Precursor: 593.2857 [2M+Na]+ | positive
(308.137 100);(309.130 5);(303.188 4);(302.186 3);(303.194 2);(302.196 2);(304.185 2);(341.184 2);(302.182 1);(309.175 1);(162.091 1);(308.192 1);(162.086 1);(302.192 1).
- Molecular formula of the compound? C16H19N3O2
- What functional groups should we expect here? amide, benzene ring, imidazole
- SMILES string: C=C(C)CCNC(=O)c1ccc2[nH]c(=O)n(C3CC3)c2c1
- Which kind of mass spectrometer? Bruker timsTOF Pro 2
- CE: 20 eV
- CCS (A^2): 246.2
